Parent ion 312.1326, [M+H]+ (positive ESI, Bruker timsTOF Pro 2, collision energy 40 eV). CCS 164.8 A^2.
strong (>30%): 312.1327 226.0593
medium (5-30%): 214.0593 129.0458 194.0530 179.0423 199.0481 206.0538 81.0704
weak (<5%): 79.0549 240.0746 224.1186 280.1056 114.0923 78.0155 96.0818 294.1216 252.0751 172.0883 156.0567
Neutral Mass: 311.1245
Precursor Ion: C15H17F3N3O+
Fragments: 226.0593 C10H7F3N3+; 214.0593 C9H7F3N3+; 199.0481 C9H6F3N2+
Formula: C15H16F3N3O
Rdbe: 8
Groups: alcohol, aniline nitrogen, benzene ring, piperidine, pyrimidine, trifluoromethyl
Smiles: OCC1CCCN(c2nc(C(F)(F)F)nc3ccccc23)C1
